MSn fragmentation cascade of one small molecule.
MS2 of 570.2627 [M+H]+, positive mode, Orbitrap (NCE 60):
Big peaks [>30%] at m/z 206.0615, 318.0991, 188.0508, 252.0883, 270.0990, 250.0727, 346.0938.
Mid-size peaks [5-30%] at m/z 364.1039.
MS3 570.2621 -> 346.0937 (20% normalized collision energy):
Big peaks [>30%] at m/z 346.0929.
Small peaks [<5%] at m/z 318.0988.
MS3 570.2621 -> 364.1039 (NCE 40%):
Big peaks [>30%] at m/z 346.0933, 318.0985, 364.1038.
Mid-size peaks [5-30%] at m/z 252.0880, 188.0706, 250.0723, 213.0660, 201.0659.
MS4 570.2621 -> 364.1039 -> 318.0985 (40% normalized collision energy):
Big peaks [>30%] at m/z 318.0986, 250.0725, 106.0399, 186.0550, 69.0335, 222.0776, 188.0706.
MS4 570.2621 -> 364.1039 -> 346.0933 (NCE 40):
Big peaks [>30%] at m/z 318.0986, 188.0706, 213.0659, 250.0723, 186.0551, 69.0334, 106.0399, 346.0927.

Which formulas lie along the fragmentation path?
C31H33FN7O3+ -(C10H21FNO2)-> C21H12N6O+
- Predicted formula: C31H32FN7O3
- Best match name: CDK9-IN-8
- What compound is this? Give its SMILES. CN(C)C(=O)c1cc2cnc(Nc3ccc(NC(=O)C4(C(=O)Nc5ccc(F)cc5)CC4)cc3)nc2n1C1CCCC1
